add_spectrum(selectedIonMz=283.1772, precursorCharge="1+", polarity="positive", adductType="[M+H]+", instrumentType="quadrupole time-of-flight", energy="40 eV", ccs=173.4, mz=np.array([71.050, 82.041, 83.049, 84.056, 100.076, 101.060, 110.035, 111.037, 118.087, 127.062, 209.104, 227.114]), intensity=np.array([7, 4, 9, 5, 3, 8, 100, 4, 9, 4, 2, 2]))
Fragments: 127.062 C4H7N4O+, 118.087 C5H12NO2+, 110.035 C4H4N3O+, 101.060 C5H9O2+, 84.056 C3H6N3+, 83.049 C5H7O+, 82.041 C3H4N3+, 71.050 C4H7O+
Formula: C13H22N4O3
Rdbe: 5
Name: 3-(1-tert-butyl-1H-pyrazol-4-yl)-1-[3-(hydroxymethyl)oxolan-3-yl]urea
Smiles: CC(C)(C)n1cc(NC(=O)NC2(CO)CCOC2)cn1
